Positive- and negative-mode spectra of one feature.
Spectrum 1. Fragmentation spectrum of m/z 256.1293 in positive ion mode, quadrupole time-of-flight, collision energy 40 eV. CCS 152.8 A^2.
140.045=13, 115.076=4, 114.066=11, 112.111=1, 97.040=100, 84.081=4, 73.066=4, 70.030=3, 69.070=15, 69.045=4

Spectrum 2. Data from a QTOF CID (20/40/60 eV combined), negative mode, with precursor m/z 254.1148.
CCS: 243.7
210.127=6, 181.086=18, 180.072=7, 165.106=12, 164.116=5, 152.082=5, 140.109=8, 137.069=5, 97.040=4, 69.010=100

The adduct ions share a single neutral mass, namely 255.1220 from 256.1293 as [M+H]+; 255.1221 from 254.1148 as [M-H]-.
{"formula": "C11H17N3O4", "fragments": "from the [M+H]+ precursor, 140.045 C5H6N3O2+, 115.076 C6H11O2+, 114.066 C4H8N3O+, 97.040 C4H5N2O+, 69.070 C5H9+", "smiles": "CCC(CC)(C(=O)O)C(=O)NC(C)c1ncon1"}
